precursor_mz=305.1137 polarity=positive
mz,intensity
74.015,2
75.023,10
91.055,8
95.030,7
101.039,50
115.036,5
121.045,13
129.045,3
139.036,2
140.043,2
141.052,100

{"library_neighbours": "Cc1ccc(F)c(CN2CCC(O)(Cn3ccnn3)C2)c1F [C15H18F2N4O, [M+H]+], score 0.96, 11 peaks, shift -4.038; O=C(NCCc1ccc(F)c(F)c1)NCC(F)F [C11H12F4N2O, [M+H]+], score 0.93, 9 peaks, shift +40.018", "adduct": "[M+H]+", "formula": "C13H18F2N2O2S", "diagnostic_ions": "91.055 = benzyl/tropylium", "smiles": "Cc1ccc(F)c(CN2CCC(S(N)(=O)=O)CC2)c1F", "name": "1-[(2,6-difluoro-3-methylphenyl)methyl]piperidine-4-sulfonamide", "instrument": "Bruker timsTOF Pro 2", "collision_energy": "60 eV", "ccs": "161.9"}
